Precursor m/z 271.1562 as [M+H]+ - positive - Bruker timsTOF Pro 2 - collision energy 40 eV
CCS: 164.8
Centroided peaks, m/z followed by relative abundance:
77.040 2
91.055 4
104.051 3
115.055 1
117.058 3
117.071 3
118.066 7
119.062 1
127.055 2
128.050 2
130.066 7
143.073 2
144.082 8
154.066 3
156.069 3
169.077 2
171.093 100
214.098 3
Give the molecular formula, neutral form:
C15H18N4O
What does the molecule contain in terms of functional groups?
urea, benzene ring, pyrazole
What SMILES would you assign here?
O=C(NCCc1ccn(-c2ccccc2)n1)NC1CC1
Q: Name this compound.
3-cyclopropyl-1-[2-(1-phenyl-1H-pyrazol-3-yl)ethyl]urea
